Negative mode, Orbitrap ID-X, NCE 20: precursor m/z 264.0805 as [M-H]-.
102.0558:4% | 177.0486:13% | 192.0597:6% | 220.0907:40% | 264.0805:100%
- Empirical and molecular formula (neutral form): C12H15N3O2S
- Major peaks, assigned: 220.0907 C11H14N3S-; 192.0597 C9H10N3S-; 177.0486 C9H9N2S-
- Precursor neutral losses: CO2 (carbon dioxide) to 220.0907
- Which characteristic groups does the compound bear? carboxylic acid; thiophene; pyrimidine
- Candidate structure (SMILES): Cc1nc(NC(C)C(=O)O)c2c(C)c(C)sc2n1
